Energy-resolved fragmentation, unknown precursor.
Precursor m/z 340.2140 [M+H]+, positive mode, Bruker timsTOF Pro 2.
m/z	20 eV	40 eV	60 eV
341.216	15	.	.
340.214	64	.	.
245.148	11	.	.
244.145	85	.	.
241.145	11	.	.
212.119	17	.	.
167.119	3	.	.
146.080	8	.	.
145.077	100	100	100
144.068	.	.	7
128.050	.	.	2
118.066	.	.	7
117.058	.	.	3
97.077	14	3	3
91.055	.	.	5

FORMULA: C19H25N5O
SMILES: Cn1cnc2cc(CN3CC(OC)CC3c3nc(C)c(C)[nH]3)ccc21
NAME: 5-{[(2S,4R)-2-(4,5-dimethyl-1H-imidazol-2-yl)-4-methoxypyrrolidin-1-yl]methyl}-1-methyl-1H-1,3-benzodiazole
